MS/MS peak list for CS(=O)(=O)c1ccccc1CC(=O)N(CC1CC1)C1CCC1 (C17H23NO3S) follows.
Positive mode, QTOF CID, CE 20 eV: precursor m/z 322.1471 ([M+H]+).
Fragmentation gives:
strong (>30%): 169.0328 [C8H9O2S+] 197.0275 [C9H9O3S+] 268.1011 [C13H18NO3S+] 322.1481 [C17H24NO3S+]
medium (5-30%): 126.1285 [C8H16N+]
weak (<5%): 214.0538 [C9H12NO3S+]
